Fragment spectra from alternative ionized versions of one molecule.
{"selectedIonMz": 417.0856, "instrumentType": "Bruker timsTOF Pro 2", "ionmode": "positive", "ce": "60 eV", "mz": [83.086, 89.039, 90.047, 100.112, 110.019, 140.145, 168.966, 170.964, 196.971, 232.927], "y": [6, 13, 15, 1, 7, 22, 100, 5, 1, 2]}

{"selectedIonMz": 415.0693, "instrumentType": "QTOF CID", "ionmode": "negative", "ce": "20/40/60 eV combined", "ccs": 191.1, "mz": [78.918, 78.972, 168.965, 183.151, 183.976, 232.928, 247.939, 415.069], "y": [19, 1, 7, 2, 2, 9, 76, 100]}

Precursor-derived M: 416.0783 from 417.0856 as [M+H]+, 416.0766 from 415.0693 as [M-H]-.
Q: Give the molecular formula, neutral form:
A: C17H25BrN2O3S
Q: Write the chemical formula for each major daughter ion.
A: from the [M+H]+ precursor, 168.966 C7H6Br+, 140.145 C9H18N+, 110.019 C6H6S+, 90.047 C7H6+, 89.039 C7H5+
Q: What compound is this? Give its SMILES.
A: Cc1cc(Br)ccc1S(=O)(=O)NC(C)(C)C(=O)NCC1CCCC1
